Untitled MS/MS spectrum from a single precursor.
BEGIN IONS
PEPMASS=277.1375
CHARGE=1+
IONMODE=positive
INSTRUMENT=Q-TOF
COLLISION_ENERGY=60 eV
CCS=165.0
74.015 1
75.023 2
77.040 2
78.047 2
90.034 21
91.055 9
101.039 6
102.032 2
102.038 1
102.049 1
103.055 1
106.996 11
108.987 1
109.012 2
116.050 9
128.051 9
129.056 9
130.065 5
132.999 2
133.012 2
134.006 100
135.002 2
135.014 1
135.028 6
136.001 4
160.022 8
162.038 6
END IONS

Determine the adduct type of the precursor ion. [M+H]+
What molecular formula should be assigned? C15H20N2OS
Proposed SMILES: CCC(C)(C)NC(=O)C(C)Sc1cccc(C#N)c1
